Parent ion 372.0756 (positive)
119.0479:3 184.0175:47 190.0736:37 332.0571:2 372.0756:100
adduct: [M+H]+
candidate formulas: C16H13N5O4S (-1.4 ppm), C21H13ClF3N (-1.5 ppm), C9H16F3NO11 (+2.1 ppm), C8H18Cl2F3N7S (+2.6 ppm), C16H10F5N3O2 (-2.7 ppm); 72 CHNOPSFCl formulas within 5 ppm
formula: C16H13N5O4S
fragments: 184.0175 C6H6N3O2S+
smiles: c1cc(S(=O)(=O)N(CC#N)c2ccc3c(c2)OCCO3)cn2cnnc12
name: N-(CYANOMETHYL)-N-(2,3-DIHYDRO-1,4-BENZODIOXIN-6-YL)-[1,2,4]TRIAZOLO[4,3-A]PYRIDINE-6-SULFONAMIDE
instrument: Orbitrap ID-X
collision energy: NCE 20
